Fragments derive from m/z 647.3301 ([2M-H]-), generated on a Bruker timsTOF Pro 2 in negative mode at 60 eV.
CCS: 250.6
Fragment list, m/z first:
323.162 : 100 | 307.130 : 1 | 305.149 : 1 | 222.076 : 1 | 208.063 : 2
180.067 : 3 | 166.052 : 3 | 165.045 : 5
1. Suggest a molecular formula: C16H24N2O5
2. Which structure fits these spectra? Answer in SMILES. O(C)c1ccc(C(=O)NCC(C)(O)CN2CCOCC2)c(O)c1
3. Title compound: 2-hydroxy-N-[2-hydroxy-2-methyl-3-(morpholin-4-yl)propyl]-4-methoxybenzamide
